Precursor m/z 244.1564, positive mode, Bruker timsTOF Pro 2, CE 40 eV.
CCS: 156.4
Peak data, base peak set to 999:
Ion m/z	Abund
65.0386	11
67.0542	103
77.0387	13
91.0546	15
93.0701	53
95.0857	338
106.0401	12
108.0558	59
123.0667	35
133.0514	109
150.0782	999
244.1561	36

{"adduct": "[M+H]+", "formula": "C13H17N5", "smiles": "Cn1cnc2c(NC3CC4CCC3C4)ncnc21"}
